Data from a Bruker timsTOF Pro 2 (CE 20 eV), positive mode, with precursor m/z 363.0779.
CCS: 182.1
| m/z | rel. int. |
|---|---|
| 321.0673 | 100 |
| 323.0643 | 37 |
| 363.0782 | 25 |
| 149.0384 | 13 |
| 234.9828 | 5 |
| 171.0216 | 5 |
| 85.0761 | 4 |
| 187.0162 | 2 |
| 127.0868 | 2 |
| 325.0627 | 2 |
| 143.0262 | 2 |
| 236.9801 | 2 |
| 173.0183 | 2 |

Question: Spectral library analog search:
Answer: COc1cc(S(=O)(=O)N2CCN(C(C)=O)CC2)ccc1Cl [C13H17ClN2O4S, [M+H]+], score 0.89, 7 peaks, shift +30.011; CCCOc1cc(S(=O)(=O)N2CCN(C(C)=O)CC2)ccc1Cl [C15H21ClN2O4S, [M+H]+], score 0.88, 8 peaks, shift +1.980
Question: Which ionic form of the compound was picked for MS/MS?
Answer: [M+H]+
Question: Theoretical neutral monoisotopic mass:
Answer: 362.0703
Question: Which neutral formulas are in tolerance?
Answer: C14H19ClN2O5S (+0.8 ppm), C10H17F2N2O8P (+4.3 ppm), C17H15FN2O4S (-8.4 ppm), C17H21Cl2FOS (+8.8 ppm), C23H13ClF2 (+8.9 ppm); 144 CHNOPSFCl formulas within 10 ppm
Question: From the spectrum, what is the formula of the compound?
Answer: C14H19ClN2O5S
Question: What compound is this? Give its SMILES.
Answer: COc1cc(S(=O)(=O)N2CCN(C(C)=O)CC2)c(OC)cc1Cl
